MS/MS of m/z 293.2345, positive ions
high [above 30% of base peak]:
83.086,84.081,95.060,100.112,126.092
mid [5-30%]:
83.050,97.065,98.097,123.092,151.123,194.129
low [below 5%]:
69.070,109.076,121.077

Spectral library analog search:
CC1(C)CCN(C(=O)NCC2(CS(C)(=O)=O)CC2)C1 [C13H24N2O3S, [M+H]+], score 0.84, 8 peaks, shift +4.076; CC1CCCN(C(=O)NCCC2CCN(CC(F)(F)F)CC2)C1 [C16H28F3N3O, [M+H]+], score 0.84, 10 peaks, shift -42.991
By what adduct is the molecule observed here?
[M+H]+
Monoisotopic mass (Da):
292.2263
Top-ranked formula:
C16H28N4O
Elucidated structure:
CC(C)C(CNC(=O)N1CCC(C)(C)C1)c1ccnn1C
Record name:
3,3-dimethyl-N-[3-methyl-2-(1-methyl-1H-pyrazol-5-yl)butyl]pyrrolidine-1-carboxamide
Which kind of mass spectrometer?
Bruker timsTOF Pro 2
Which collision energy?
40 eV
Collision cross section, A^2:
175.5
